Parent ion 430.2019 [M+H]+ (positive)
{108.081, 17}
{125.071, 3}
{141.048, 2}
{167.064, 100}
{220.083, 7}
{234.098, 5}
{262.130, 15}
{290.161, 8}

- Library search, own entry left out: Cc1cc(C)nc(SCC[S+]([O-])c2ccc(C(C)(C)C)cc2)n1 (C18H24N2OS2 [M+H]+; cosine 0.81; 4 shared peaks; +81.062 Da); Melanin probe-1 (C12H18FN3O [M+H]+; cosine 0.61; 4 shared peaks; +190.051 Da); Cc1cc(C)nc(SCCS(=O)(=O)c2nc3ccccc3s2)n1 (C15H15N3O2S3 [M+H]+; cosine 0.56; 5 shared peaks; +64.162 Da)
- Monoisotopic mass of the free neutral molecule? 429.1947
- Composition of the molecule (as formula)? C20H27N7O2S
- Give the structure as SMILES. Cc1cc(C)nc(SCCn2c(N3CCC(C)CC3)nc3c2c(=O)[nH]c(=O)n3C)n1
- Instrument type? Orbitrap ID-X
- Energy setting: NCE 60
